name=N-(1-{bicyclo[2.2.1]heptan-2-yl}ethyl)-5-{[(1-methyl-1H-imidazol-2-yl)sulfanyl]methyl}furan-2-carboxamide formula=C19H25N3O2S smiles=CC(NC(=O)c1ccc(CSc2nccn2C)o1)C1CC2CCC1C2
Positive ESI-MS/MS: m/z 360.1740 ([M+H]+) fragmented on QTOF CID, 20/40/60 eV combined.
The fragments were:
77.0386 : 4
79.0178 : 8 (C5H3O+)
79.0543 : 9 (C6H7+)
81.0335 : 95 (C5H5O+)
83.0492 : 4 (C5H7O+)
91.0541 : 3 (C7H7+)
93.0700 : 19 (C7H9+)
96.0445 : 9 (C5H6NO+)
108.0208 : 6
121.1016 : 38 (C9H13+)
124.0396 : 26 (C6H6NO2+)
152.0705 : 4 (C8H10NO2+)
218.1544 : 11 (C14H20NO+)
228.1383 : 4 (C15H18NO+)
246.1495 : 100 (C15H20NO2+)
360.1745 : 99 (C19H26N3O2S+)
Ion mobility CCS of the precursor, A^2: 191.6
